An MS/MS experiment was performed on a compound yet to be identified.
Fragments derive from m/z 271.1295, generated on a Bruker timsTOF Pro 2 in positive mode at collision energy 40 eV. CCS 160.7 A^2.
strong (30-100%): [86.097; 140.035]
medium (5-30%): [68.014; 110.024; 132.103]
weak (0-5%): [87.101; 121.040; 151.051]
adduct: [M+H]+
precursor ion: C12H19N2O5+
diagnostic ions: 86.097 = leucine/isoleucine immonium
formula: C12H18N2O5
groups: carboxylic acid; amide; alcohol
smiles: Cc1onc(CO)c1C(=O)NC(CC(C)C)C(=O)O
